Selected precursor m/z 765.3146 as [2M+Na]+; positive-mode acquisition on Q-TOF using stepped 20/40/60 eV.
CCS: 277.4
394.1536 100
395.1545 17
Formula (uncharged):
C23H21N3O2
